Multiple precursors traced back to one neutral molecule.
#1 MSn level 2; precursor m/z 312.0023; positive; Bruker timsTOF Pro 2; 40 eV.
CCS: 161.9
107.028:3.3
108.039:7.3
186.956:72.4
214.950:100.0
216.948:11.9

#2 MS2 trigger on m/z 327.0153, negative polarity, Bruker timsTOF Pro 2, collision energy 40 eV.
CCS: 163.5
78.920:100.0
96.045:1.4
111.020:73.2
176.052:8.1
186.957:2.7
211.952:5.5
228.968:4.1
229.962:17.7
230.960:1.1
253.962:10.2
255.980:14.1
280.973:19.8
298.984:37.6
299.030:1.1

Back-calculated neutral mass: 328.0216 from 312.0023 as [M+H-NH3]+, 328.0226 from 327.0153 as [M-H]-.
1. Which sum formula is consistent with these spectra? C13H14BrFN2O2
2. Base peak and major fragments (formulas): from the [M-H]- precursor, 298.984 C11H9BrFN2O2-, 280.973 C11H7BrFN2O-, 229.962 C8H6BrFNO-, 111.020 C4H3N2O2-, 78.920 Br-
3. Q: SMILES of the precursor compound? Cc1c(Br)cc(F)cc1C(=O)NC1(C(N)=O)CCC1
